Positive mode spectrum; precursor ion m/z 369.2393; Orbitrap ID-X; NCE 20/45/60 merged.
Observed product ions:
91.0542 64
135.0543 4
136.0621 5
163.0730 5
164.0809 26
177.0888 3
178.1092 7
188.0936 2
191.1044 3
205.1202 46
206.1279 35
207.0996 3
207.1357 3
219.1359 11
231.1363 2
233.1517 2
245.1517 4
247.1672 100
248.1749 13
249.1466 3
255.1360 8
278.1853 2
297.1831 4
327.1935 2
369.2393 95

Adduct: [M+H]+. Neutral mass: 368.2325. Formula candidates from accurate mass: C12H32N8O3S (+0.6 ppm), C20H28N6O (-1.2 ppm), C25H30F2 (+1.3 ppm), C17H34F2N2O2S (+3.0 ppm), C17H29FN6O2 (-4.3 ppm); 19 CHNOPSFCl formulas within 5 ppm. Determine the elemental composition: C20H28N6O. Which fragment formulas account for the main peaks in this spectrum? 297.1831 C16H21N6+, 255.1360 C13H15N6+, 247.1672 C12H19N6+, 219.1359 C10H15N6+, 205.1202 C9H13N6+, 178.1092 C8H12N5+, 136.0621 C5H6N5+, 91.0542 C7H7+. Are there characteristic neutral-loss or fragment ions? 136.0621 = protonated adenine, 91.0542 = benzyl/tropylium. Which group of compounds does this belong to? Purines and purine derivatives. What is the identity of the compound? Aftin-4. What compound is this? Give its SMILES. CCC(CO)Nc1nc(N(C)Cc2ccccc2)c2ncn(C(C)C)c2n1.
